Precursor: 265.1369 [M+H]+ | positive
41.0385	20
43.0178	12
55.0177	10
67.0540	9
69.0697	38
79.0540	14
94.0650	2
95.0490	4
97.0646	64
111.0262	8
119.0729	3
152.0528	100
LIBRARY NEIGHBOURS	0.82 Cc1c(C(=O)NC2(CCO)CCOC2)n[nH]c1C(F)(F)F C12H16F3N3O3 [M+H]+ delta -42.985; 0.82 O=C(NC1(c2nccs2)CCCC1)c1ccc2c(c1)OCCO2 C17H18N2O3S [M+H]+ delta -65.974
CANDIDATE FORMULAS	C14H20N2OS (0.0 ppm), C13H22ClFO2 (+1.5 ppm), C11H18F2N2O3 (+4.1 ppm), C11H21FN2O2S (-4.4 ppm); 5 CHNOPSFCl formulas within 5 ppm
FORMULA	C14H20N2OS
SMILES	CC1(C)CC1C(=O)NCc1nc2c(s1)CCCC2
NAME	2,2-dimethyl-N-[(4,5,6,7-tetrahydro-1,3-benzothiazol-2-yl)methyl]cyclopropane-1-carboxamide
INSTRUMENT	Orbitrap ID-X
COLLISION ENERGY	NCE 60%
